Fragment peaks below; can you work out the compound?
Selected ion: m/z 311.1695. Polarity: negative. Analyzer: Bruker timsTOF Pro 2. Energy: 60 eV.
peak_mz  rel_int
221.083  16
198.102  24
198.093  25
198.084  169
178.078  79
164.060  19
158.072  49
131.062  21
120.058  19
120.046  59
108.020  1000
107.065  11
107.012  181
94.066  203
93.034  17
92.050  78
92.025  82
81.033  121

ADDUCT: [M-H]-
NEUTRAL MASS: 312.1762
PRECURSOR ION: C15H21F2N4O-
FRAGMENTS: 108.020 C4H2N3O-; 107.012 C4HN3O-; 94.066 C6H8N-
FORMULA: C15H22F2N4O
RDBE: 6
GROUPS: urea; piperidine; pyrazole
SMILES: CC(C1CC1)n1cc(NC(=O)N2CCC(F)(F)C(C)C2)cn1
